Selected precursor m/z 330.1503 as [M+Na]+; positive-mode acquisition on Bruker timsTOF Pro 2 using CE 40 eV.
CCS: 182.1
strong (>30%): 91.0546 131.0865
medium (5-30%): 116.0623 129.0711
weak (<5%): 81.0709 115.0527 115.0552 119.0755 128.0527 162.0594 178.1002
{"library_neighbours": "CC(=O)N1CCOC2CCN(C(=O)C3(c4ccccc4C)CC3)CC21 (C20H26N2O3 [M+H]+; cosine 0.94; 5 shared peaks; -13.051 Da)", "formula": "C17H25NO2S", "fragments": "131.0865 C10H11+; 116.0623 C9H8+; 91.0546 C7H7+", "smiles": "O=S(=O)(CC1CCCCC1)NC(c1ccccc1)C1CC1"}
